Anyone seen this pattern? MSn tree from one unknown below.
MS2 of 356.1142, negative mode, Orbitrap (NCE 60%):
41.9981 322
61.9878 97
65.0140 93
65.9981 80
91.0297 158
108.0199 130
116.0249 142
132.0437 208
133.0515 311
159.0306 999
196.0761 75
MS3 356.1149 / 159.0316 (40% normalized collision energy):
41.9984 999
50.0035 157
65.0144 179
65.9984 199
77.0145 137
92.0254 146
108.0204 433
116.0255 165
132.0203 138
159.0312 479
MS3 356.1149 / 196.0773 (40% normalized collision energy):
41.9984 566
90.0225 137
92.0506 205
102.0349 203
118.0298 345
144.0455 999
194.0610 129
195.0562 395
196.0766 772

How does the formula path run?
C20H14N5O2-, minus C13H11NO gives C7H3N4O-
C20H14N5O2-, minus C7H4N4O gives C13H10NO-
1. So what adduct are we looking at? [M-H]-
2. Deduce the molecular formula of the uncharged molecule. C20H15N5O2
3. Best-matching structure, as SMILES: c1(C(=O)Nc2ccccc2)cccc(C(=O)Nc2ccc3nncn3c2)c1
